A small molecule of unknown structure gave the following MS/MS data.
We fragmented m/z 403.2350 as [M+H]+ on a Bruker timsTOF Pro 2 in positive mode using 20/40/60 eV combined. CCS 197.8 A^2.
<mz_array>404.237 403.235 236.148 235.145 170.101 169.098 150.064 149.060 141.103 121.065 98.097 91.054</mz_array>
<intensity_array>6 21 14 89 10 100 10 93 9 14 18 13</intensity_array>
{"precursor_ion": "C21H31N4O4+", "fragments": "235.145 C13H19N2O2+, 169.098 C8H13N2O2+, 149.060 C9H9O2+", "formula": "C21H30N4O4", "rdbe": "9", "groups": "amide, lactam, methoxy, urea, benzene ring, piperazine", "smiles": "N(C(=O)N1CCN(C(=O)c2ccc(C)c(OC)c2)CC1)C1CCCN(CC)C1=O"}
